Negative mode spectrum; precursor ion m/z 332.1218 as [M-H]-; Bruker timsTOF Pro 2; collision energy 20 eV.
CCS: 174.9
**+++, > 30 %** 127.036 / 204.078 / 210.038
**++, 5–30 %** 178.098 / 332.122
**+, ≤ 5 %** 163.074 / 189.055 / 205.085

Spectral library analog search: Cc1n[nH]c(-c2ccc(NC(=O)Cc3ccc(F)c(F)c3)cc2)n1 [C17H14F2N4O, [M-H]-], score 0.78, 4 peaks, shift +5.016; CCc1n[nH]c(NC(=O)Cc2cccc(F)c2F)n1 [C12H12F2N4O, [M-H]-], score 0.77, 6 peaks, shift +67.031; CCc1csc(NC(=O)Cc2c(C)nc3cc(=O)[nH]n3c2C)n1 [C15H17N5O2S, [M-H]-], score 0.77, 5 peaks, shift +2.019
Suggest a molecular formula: C17H17F2N3O2
Annotation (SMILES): CN(Cc1ccncc1)C(=O)CNC(=O)Cc1ccc(F)c(F)c1
